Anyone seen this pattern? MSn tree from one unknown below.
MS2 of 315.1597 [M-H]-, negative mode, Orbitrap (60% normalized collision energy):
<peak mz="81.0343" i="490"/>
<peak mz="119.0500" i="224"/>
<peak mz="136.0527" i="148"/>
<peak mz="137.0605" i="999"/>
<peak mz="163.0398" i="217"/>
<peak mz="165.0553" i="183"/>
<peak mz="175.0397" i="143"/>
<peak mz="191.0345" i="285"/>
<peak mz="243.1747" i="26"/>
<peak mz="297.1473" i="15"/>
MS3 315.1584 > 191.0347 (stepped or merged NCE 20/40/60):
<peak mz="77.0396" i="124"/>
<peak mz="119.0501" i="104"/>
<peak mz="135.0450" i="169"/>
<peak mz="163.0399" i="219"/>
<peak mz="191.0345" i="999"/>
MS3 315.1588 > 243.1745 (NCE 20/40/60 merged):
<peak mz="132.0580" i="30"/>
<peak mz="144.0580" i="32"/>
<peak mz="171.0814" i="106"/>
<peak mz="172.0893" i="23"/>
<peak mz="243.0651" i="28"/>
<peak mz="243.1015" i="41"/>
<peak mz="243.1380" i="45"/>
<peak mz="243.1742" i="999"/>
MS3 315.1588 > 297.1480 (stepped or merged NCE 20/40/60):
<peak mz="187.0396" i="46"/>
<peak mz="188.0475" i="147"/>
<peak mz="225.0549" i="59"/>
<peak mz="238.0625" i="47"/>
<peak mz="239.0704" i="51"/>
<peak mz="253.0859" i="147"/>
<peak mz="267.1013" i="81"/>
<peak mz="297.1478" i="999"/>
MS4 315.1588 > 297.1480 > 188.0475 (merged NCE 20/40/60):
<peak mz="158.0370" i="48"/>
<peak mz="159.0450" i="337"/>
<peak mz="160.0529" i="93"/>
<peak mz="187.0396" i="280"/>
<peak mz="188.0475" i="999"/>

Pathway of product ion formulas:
C19H23O4- -(C9H16)-> C10H7O4-
C19H23O4- -(C2O3)-> C17H23O-
C19H23O4- -(H2O)-> C19H21O3- -(C8H13)-> C11H8O3-
Formula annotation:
C19H24O4
Q: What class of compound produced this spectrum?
Carbonyl compounds
Elucidated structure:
CCC(C)C=C(C)C=CC(=O)Cc1cc(O)c(C)c(O)c1C=O
What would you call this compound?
6-[(3E,5E,7S)-5,7-dimethyl-2-oxonona-3,5-dienyl]-2,4-dihydroxy-3-methylbenzaldehyde
Usual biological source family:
Trichocomaceae
